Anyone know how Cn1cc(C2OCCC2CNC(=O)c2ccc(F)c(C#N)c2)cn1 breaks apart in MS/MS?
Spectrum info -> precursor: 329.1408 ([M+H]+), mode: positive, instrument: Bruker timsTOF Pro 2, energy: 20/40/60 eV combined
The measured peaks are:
|m/z (Th)|Int.|
|---|---|
|329.1412|0.040|
|247.0887|0.042|
|165.1031|1.000|
|153.1029|0.477|
|148.0219|0.526|
|147.0923|0.097|
|137.1078|0.046|
|135.0922|0.115|
|134.0843|0.042|
|123.0922|0.073|
|121.0767|0.041|
|120.0249|0.129|
|119.0624|0.045|
|95.0611|0.154|
|94.0653|0.039|
|83.0512|0.177|
CCS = 185.9
